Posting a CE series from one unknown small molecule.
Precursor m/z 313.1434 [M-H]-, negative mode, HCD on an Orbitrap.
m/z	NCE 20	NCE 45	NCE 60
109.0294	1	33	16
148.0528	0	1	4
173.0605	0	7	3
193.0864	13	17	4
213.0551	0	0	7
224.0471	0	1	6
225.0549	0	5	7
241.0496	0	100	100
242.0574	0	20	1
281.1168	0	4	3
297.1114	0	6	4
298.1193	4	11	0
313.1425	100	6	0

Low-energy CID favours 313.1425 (C19H21O4-), whereas high-energy CID favours 241.0496 (C14H9O4-).
So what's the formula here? C19H22O4. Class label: Lignans, neolignans and related compounds / Aryltetralin lignans. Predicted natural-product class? Shikimates and Phenylpropanoids / Lignans. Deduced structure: c1c(O)c(OC)cc2c1C(c1ccc(O)c(O)c1)C(C)C(C)C2. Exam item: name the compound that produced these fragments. (+)-(7'S,8S,8'S)-3',4,4'-trihydroxy-5-methoxy-2,7'-cyclolignan. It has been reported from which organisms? Machilus robusta.
